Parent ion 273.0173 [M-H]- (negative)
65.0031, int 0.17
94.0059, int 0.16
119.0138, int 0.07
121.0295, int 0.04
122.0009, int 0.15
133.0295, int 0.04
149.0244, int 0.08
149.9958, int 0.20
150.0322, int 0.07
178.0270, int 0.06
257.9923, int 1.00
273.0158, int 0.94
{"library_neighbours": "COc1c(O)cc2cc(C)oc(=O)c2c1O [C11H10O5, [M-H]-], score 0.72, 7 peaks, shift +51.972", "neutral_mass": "274.0244", "formula": "C11H11ClO6", "fragments": "178.0270 C9H6O4-, 150.0322 C8H6O3-, 149.9958 C7H2O4-, 149.0244 C8H5O3-, 133.0295 C8H5O2-, 122.0009 C6H2O3-, 119.0138 C7H3O2-, 65.0031 C4HO-", "smiles": "COc1c(O)c(Cl)c2c(c1O)C(=O)OC(C)C2O", "instrument": "Orbitrap ID-X", "collision_energy": "merged NCE 20/30/60"}
